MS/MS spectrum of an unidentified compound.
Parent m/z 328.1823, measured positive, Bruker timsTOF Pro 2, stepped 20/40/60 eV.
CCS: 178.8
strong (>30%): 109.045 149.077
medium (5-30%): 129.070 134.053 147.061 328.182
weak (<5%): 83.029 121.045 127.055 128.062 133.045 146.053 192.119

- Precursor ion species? [M+H]+
- Assigned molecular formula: C19H22FN3O
- Molecular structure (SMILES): n1cccc(CNC(=O)CN(C)C(c2ccc(F)cc2)C2CC2)c1
